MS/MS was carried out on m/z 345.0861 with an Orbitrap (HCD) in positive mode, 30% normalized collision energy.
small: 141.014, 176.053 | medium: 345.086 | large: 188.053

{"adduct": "[M+H]+", "candidate_formulas": "C21H13FN2S (+1.4 ppm), C18H14F2N2OS (-1.9 ppm), C13H23ClFO3PS (+3.0 ppm); 55 CHNOPSFCl formulas within 5 ppm", "formula": "C18H14F2N2OS", "groups": "amide, benzene ring, thiazole, aryl fluoride", "smiles": "c1(-c2ccc(CNC(=O)c3cc(F)cc(F)c3)cc2)nc(C)cs1", "name": "3,5-DIFLUORO-N-{[4-(4-METHYL-1,3-THIAZOL-2-YL)PHENYL]METHYL}BENZAMIDE"}
